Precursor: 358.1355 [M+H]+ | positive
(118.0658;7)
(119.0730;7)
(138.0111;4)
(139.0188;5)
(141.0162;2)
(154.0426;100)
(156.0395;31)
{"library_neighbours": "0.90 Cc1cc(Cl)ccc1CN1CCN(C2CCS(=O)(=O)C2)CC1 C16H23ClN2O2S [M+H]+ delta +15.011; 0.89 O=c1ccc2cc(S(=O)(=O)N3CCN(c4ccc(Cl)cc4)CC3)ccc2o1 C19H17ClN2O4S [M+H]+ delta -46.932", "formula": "C16H24ClN3O2S", "rdbe": "6", "smiles": "CC1CCN(S(=O)(=O)N2CCN(c3ccc(Cl)cc3)CC2)CC1", "instrument": "Bruker timsTOF Pro 2", "collision_energy": "60 eV", "ccs": "182.2"}
